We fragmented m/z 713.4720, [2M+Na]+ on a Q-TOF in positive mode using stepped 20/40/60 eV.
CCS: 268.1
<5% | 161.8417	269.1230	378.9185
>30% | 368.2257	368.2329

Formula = C20H31N3O2
Precursor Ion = C40H62N6NaO4+
